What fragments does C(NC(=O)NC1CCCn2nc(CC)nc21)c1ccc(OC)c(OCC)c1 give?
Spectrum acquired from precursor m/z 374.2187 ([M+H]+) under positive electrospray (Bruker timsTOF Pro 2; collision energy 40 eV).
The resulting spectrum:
94.042 2
122.037 6
137.060 53 C8H9O2+
150.103 75 C8H12N3+
165.091 100 C10H13O2+
167.129 6 C8H15N4+
193.109 3 C9H13N4O+
